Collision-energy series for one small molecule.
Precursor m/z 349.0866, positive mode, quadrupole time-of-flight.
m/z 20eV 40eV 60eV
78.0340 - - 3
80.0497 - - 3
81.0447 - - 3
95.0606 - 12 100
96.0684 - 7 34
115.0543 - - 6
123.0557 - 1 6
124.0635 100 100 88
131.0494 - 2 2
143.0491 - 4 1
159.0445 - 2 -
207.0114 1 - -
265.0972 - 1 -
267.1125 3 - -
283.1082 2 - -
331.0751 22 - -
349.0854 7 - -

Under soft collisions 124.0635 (C6H8N2O+) leads; under hard collisions 95.0606 (C5H7N2+) leads.
ADDUCT: [M+H]+
FORMULA: C16H16N2O5S
NAME: 7-[(2-hydroxy-6-methylpyridin-3-yl)sulfamoyl]-2,3-dihydro-1H-indene-5-carboxylic acid
SMILES: c1c(C(=O)O)cc(S(=O)(=O)Nc2ccc(C)nc2O)c2c1CCC2
